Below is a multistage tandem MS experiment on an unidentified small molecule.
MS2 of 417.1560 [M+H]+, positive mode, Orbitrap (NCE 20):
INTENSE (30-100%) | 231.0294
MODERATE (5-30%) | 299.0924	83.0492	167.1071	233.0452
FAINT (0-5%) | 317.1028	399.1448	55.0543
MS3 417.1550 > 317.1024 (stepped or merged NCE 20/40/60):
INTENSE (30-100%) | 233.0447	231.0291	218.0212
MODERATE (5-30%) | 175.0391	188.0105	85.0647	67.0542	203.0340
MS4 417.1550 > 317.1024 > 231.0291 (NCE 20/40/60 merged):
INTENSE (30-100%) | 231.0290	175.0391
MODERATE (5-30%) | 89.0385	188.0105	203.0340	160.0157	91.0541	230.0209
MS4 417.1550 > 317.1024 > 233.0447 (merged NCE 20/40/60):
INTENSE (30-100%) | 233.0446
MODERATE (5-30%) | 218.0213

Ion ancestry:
C22H25O8+ -(C5H8O2)-> C17H17O6+ -(C5H10O)-> C12H7O5+
C22H25O8+ -(C5H8O2)-> C17H17O6+ -(C5H8O)-> C12H9O5+
What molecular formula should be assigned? C22H24O8. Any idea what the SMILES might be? CC=C(C)C(=O)OC(COc1c2occc2c(OC)c2ccc(=O)oc12)C(C)(C)O.
